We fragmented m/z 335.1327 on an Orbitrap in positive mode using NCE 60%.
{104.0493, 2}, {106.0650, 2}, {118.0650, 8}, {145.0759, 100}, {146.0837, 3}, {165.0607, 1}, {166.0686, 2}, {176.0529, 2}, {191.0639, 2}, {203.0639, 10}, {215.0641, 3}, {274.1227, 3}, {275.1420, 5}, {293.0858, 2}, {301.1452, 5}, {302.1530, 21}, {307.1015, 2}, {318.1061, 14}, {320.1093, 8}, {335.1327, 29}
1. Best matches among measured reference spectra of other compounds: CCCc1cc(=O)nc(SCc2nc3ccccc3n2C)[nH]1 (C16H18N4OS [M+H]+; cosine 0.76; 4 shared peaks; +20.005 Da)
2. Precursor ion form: [M+H]+
3. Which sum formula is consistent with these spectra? C19H18N4S
4. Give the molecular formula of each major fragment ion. 320.1093 C18H16N4S+; 318.1061 C19H16N3S+; 203.0639 C11H11N2S+; 145.0759 C9H9N2+
5. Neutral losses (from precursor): CH3 (a methyl radical) to 320.1093, H3N (ammonia) to 318.1061
6. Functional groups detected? nitrile; thioether; benzene ring; pyridine; imidazole
7. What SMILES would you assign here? Cc1ccc2nc(CSc3nc4c(cc3C#N)CCCC4)[nH]c2c1
8. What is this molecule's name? 2-{[(5-methyl-1H-benzimidazol-2-yl)methyl]sulfanyl}-5,6,7,8-tetrahydro-3-quinolinecarbonitrile
